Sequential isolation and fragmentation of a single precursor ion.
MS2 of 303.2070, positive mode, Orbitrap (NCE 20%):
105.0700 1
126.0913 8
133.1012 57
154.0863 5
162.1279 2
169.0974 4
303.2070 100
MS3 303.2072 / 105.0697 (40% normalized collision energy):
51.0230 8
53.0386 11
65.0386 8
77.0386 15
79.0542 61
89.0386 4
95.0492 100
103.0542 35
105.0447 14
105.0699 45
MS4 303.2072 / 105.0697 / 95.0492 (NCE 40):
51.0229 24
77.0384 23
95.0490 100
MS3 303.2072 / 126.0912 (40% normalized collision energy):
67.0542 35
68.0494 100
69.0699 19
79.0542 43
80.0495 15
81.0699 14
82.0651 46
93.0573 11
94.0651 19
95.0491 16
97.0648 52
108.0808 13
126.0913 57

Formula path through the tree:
C18H27N2O2+, minus C10H18N2O2 gives C8H9+
C18H27N2O2+, minus C11H15NO gives C7H12NO+
1. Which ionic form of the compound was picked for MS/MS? [M+H]+
2. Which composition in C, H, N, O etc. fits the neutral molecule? C18H26N2O2
3. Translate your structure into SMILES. CC(C)c1ccc(CNC(=O)C23CCOCC2CNC3)cc1
